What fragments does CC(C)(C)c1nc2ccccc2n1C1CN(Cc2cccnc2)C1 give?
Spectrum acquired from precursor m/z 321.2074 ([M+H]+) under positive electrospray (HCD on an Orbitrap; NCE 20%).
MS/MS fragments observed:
1) [42.034,0.03]
2) [92.049,0.23]
3) [106.065,0.18]
4) [120.080,0.04]
5) [121.076,0.03]
6) [147.091,1.00]
7) [321.207,0.46]
